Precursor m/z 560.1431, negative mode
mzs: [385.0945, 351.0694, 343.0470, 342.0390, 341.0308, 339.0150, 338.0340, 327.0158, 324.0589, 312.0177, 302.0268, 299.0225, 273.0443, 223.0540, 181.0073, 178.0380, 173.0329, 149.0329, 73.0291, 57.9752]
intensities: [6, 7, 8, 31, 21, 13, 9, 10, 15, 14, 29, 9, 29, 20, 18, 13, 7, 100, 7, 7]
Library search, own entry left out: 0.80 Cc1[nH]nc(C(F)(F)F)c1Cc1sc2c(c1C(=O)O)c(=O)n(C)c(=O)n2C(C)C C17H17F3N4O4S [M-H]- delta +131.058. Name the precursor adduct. [M+HCOO]-. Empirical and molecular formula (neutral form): C21H24F3N5O5S. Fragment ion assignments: 149.0329 C5H4F3N2-, 73.0291 C3H5O2-. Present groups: amide; alcohol; thiophene; pyrazole; pyrimidine; trifluoromethyl. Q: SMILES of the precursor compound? Cc1[nH]nc(C(F)(F)F)c1Cc1sc2c(c1C(=O)N1CC(C)(O)CO1)c(=O)n(C)c(=O)n2C(C)C. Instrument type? Orbitrap ID-X. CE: 60% (normalized).
